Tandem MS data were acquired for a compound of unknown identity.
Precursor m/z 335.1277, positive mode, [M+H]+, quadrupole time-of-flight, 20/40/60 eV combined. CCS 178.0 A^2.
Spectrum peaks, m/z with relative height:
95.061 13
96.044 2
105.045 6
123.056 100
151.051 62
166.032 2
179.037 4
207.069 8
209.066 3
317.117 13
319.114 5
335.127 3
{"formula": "C16H19ClN4O2", "groups": "amide; aniline nitrogen; benzene ring; aryl chloride", "smiles": "CCCNc1ccc(Cl)cc1NC(=O)Cn1nc(C)ccc1=O"}
